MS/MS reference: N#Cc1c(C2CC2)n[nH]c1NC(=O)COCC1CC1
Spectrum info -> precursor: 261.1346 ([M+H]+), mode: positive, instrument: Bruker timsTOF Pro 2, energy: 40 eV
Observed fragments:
107.0610 <16>[C6H7N2+] 117.0441 <14>[C7H5N2+] 121.0511 <100>[C5H5N4+] 122.0717 <19>[C6H8N3+] 131.0358 <16>[C6H3N4+] 132.0557 <15>[C7H6N3+] 133.0516 <14>[C6H5N4+] 134.0712 <24>[C7H8N3+] 149.0825 <84>[C7H9N4+] 159.0669 <17>[C8H7N4+] 161.0464 <27>[C7H5N4O+] 161.0827 <22>[C8H9N4+]
CCS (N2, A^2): 162.3
